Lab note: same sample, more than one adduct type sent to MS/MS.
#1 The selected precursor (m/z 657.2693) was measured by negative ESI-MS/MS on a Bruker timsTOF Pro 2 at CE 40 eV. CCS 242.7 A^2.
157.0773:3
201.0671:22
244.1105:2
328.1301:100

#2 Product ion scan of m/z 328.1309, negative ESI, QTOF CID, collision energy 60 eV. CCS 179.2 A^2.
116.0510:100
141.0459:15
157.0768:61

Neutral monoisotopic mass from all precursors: 329.1383 from 657.2693 as [2M-H]-; 329.1382 from 328.1309 as [M-H]-.
1. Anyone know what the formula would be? C17H19N3O4
2. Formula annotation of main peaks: from the [M-H]- precursor, 157.0768 C10H9N2-; 141.0459 C9H5N2-
3. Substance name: 2-[4-(3-methyl-1-phenyl-1H-pyrazole-4-carbonyl)morpholin-2-yl]acetic acid
4. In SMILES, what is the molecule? OC(=O)CC1CN(C(=O)c2cn(-c3ccccc3)nc2C)CCO1
